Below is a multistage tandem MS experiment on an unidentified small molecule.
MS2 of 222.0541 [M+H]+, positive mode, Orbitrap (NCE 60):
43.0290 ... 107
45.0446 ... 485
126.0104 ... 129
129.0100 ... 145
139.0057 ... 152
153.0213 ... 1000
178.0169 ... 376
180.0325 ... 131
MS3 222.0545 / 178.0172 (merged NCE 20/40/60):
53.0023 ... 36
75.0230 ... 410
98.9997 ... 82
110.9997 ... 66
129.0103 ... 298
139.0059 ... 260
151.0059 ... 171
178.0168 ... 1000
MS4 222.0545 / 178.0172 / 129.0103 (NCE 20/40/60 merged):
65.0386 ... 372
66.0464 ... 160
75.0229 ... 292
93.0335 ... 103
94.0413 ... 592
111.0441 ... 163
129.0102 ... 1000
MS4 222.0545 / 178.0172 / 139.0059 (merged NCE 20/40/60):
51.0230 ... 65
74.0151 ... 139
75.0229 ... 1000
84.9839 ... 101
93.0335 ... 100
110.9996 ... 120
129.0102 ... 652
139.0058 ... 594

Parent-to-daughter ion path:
C9H9ClN5+, minus CH4N2 gives C8H5ClN3+, minus C2HN gives C6H4ClN2+
Formula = C9H8ClN5
Class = Aminotriazines
Name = Chlorazanil
Smiles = Nc1ncnc(Nc2ccc(Cl)cc2)n1
